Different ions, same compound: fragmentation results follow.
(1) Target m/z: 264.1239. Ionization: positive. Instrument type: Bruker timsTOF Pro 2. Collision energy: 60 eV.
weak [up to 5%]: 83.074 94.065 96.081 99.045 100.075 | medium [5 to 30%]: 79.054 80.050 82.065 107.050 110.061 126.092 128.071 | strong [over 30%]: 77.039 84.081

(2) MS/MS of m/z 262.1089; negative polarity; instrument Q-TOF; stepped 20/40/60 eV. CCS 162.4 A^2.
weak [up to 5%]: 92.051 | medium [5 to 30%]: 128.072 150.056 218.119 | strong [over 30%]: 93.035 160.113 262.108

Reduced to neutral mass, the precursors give 263.1166 from 264.1239 as [M+H]+; 263.1162 from 262.1089 as [M-H]-.
Which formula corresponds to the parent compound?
C14H17NO4
Which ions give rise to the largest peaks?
from the [M-H]- precursor, 218.119 C13H16NO2-, 160.113 C11H14N-, 150.056 C8H8NO2-, 128.072 C6H10NO2-, 93.035 C6H5O-
Enter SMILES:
O=C(O)C1CCCN(C(=O)COc2ccccc2)C1
